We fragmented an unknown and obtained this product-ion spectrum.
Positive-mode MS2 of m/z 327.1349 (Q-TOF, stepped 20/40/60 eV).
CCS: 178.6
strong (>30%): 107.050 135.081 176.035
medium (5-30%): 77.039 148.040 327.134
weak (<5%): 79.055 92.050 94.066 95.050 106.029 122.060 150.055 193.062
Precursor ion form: [M+H]+. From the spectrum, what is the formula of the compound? C18H18N2O4. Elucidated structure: O=C(NC(C)Cc1ccc(O)cc1)c1ccc2c(c1)OCC(=O)N2.
